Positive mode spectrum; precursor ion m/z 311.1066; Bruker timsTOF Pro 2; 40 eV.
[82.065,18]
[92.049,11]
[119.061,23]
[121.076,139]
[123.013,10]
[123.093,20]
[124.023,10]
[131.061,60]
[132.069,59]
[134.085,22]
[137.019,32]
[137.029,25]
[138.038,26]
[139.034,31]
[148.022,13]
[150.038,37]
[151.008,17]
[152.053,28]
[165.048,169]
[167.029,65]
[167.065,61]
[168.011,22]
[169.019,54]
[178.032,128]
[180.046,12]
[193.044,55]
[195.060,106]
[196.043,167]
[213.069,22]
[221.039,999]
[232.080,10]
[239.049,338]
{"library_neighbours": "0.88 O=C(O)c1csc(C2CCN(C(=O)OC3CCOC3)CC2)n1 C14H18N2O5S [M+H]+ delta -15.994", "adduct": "[M+H]+", "candidate_formulas": "C14H18N2O4S (+1.9 ppm), C9H16ClF5N4 (+3.1 ppm), C14H15FN2O5 (+9.1 ppm); 55 CHNOPSFCl formulas within 10 ppm", "formula": "C14H18N2O4S", "fragments": "239.049 C10H11N2O3S+; 221.039 C10H9N2O2S+; 196.043 C9H10NO2S+; 178.032 C9H8NOS+; 165.048 C8H9N2S+", "groups": "carboxylic acid, carbamate, piperidine, thiazole", "smiles": "O=C(O)c1csc(C2CCN(C(=O)OCC3CC3)CC2)n1"}
